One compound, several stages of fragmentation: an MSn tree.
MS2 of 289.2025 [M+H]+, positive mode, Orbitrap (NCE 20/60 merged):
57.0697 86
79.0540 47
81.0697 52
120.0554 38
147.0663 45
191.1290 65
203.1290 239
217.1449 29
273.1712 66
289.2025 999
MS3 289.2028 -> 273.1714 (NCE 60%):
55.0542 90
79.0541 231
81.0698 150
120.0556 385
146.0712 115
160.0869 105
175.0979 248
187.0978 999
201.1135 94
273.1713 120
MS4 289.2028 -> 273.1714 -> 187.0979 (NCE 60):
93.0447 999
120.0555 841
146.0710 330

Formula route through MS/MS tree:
C16H25N4O+ -(CH4)-> C15H21N4O+ -(C5H10O)-> C10H11N4+
1. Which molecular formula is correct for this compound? C16H24N4O
2. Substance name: (1-{2-tert-butylpyrazolo[1,5-a]pyrazin-4-yl}piperidin-4-yl)methanol
3. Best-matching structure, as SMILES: C1CN(c2nccn3nc(C(C)(C)C)cc23)CCC1CO
